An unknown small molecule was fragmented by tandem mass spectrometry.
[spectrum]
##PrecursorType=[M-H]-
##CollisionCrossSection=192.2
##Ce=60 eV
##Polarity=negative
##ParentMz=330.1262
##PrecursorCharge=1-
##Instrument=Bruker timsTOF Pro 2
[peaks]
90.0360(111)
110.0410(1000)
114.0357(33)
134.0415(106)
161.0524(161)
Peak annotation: 161.0524 C9H6FN2-. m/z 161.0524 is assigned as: C9H6FN2-. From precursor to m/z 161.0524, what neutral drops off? C8H11NO3. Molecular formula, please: C17H18FN3O3. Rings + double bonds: 10. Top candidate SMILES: CC1CC(C(=O)O)CCN1C(=O)c1ccn(-c2ccc(F)cc2)n1. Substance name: rac-(2R,4R)-1-[1-(4-fluorophenyl)-1H-pyrazole-3-carbonyl]-2-methylpiperidine-4-carboxylic acid.
